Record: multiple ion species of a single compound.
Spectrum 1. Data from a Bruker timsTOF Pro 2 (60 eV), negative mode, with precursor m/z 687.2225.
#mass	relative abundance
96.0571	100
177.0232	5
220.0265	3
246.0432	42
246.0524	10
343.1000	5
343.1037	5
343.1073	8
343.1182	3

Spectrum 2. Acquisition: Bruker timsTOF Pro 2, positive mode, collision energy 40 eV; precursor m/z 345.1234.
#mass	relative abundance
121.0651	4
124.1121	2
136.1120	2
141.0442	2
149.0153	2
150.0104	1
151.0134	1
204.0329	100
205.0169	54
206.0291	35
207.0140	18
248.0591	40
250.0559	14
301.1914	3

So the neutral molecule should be 344.1149 from 687.2225 as [2M-H]-; 344.1161 from 345.1234 as [M+H]+.
Formula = C16H17ClN6O
Fragments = from the [2M-H]- precursor, 343.1073 C16H16ClN6O-; 246.0432 C12H9ClN3O-; 177.0232 C9H6ClN2-; 96.0571 C4H6N3-
Smiles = CCc1nncn1CCNC(=O)c1cc(-c2ccccc2Cl)[nH]n1
Name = 5-(2-chlorophenyl)-N-[2-(3-ethyl-4H-1,2,4-triazol-4-yl)ethyl]-1H-pyrazole-3-carboxamide
